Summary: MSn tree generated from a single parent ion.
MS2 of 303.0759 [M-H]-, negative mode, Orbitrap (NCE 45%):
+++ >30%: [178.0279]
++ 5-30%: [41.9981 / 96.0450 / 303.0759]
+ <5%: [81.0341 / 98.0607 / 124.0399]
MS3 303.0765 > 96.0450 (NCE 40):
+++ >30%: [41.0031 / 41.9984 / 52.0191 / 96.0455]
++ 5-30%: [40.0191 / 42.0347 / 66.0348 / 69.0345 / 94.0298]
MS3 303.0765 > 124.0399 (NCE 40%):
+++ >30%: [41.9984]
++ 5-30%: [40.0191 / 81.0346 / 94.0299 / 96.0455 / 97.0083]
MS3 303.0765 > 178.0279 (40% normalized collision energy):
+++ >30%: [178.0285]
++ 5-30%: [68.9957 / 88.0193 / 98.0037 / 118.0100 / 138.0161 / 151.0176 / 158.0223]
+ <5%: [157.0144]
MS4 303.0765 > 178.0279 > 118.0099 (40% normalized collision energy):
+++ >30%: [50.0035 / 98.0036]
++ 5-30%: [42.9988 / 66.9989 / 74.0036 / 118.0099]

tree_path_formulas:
C13H11F4N2O2- -(C8H5F4NO)-> C5H6NO-
C13H11F4N2O2- -(C7H5F4N)-> C6H6NO2-
C13H11F4N2O2- -(C6H7NO2)-> C7H4F4N- -(F3H3)-> C7HFN-
Question: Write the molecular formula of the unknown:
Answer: C13H12F4N2O2
Question: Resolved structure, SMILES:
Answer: N(C(=O)C1CCCC(=O)N1)c1ccc(F)c(C(F)(F)F)c1
